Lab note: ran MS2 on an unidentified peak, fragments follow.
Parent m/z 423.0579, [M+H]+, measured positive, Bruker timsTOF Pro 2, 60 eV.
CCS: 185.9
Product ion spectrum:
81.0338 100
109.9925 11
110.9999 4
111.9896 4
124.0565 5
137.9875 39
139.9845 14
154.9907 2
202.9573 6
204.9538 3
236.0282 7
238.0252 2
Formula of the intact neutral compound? C19H16ClFN2O4S. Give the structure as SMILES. CN(c1ccc(F)cc1)S(=O)(=O)c1ccc(Cl)c(C(=O)NCc2ccco2)c1. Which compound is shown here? 2-chloro-5-[(4-fluorophenyl)(methyl)sulfamoyl]-N-[(furan-2-yl)methyl]benzamide.
